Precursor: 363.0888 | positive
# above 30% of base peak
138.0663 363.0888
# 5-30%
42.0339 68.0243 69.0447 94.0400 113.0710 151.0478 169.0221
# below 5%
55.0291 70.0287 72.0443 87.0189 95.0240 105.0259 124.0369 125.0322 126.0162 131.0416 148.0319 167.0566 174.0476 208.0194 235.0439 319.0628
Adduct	[M+H]+
Neutral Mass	362.0814
Formula	C11H12F6N4O3
Fragments	319.0628 C9H9F6N4O2+; 235.0439 C7H6F3N4O2+; 42.0339 C2H4N+
Rdbe	5
Smiles	FC(F)(F)COc1nc(OCC(F)(F)F)nc(N2CCOCC2)n1
Instrument	Orbitrap ID-X, MSn scans merged into one pseudo-MS2
Collision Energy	NCE 20/40/60 merged
